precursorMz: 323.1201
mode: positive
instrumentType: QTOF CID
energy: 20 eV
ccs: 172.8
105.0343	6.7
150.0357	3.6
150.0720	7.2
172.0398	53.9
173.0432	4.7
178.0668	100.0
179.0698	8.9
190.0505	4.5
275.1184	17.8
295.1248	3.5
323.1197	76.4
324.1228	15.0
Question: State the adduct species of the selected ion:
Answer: [M+H]+
Question: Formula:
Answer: C19H15FN2O2
Question: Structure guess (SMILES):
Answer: O=C(c1cc(-c2ccccc2)on1)N1CCCc2cccc(F)c21
